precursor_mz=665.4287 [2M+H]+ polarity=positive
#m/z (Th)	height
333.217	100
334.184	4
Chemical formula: C19H28N2O3
Can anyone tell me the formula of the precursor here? C38H57N4O6+
Q: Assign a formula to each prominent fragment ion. 333.217 C19H29N2O3+
Which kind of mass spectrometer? Bruker timsTOF Pro 2
Energy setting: 20 eV
CCS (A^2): 263.6
